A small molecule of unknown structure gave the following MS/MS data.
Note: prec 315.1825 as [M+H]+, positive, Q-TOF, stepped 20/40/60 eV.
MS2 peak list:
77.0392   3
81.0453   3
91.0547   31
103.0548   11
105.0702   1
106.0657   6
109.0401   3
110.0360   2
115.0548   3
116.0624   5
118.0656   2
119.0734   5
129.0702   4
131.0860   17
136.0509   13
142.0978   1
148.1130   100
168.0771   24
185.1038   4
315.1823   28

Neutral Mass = 314.1743
Fragments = 168.0771 C7H10N3O2+, 148.1130 C10H14N+, 91.0547 C7H7+
Formula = C17H22N4O2
Groups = methoxy; urea; benzene ring; pyrazole
Smiles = COCCn1cc(NC(=O)NCC2(c3ccccc3)CC2)cn1
